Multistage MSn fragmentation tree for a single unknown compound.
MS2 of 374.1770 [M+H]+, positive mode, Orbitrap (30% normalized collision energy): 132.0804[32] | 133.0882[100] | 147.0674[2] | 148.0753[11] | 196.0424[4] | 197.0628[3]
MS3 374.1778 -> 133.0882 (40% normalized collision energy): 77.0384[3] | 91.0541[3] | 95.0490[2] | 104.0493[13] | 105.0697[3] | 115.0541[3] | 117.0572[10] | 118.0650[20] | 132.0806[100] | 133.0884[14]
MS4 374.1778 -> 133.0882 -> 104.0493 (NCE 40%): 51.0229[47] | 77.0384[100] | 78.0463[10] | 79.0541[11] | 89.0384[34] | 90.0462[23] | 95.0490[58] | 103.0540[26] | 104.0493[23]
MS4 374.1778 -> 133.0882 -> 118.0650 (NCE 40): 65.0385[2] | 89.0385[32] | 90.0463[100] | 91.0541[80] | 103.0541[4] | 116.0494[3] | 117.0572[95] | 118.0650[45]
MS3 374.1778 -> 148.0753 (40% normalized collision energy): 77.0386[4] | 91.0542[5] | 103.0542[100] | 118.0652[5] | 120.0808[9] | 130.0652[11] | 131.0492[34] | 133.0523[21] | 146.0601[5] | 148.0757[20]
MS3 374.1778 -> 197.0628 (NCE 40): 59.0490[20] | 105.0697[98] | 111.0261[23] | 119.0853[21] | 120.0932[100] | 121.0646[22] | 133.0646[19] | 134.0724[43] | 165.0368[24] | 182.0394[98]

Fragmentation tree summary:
C21H28NO3S+ -(C12H17O3S)-> C9H11N+ -(C2H5)-> C7H6N+
C21H28NO3S+ -(C12H17O3S)-> C9H11N+ -(CH3)-> C8H8N+
C21H28NO3S+ -(C11H15NO)-> C10H13O2S+
1. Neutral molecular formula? C21H27NO3S
2. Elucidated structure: CCOc1cc(C)c(C(C)C)cc1S(=O)(=O)N1CCCc2ccccc21
